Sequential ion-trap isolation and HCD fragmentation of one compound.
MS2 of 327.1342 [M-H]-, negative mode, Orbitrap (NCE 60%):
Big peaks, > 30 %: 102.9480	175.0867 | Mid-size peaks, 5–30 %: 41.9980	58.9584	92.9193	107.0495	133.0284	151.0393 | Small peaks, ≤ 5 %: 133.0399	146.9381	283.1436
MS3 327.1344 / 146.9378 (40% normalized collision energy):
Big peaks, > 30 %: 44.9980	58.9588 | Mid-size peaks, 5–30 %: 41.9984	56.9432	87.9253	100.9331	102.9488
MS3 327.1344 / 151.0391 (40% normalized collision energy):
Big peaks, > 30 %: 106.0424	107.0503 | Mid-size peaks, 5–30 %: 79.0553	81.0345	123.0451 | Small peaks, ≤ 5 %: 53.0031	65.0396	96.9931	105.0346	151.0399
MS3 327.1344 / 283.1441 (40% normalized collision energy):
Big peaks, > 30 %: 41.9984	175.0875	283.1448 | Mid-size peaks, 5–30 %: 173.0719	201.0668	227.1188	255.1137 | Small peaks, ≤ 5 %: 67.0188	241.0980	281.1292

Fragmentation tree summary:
C18H19N2O4-, minus C10H12N2O gives C8H7O3-
C18H19N2O4-, minus CO2 gives C17H19N2O2-
From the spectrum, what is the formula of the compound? C18H20N2O4
Predicted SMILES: O=C(O)C1CC=CCC1C(=O)Nc1ccc(N2CCCC2=O)cc1
